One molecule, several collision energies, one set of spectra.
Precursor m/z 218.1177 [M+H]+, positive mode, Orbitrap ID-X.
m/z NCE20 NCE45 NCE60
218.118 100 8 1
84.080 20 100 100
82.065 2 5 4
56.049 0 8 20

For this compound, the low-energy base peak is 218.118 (C13H16NO2+) and the high-energy base peak is 84.080 (C5H10N+).
1. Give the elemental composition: C13H15NO2
2. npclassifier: Alkaloids > Lysine alkaloids
3. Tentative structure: O=C1C=C2C=CC3CC2(O1)C1CCCCN31
